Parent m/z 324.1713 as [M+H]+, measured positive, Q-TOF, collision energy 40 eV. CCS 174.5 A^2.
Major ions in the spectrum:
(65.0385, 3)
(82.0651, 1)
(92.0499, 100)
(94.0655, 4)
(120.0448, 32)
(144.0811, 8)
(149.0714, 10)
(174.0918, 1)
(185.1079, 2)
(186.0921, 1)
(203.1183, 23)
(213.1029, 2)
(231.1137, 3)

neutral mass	323.1634
candidate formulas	C12H21N9S (-0.1 ppm), C19H21N3O2 (+2.0 ppm), C9H22FN9OS (-3.7 ppm), C12H26FN5S2 (+8.2 ppm), C12H26N3O5P (+9.3 ppm); 28 CHNOPSFCl formulas within 10 ppm
formula	C19H21N3O2
fragments	203.1183 C12H15N2O+, 120.0448 C7H6NO+, 92.0499 C6H6N+
smiles	Cc1cccc(C(=O)N2CCC(C(=O)Nc3ccccc3)CC2)n1
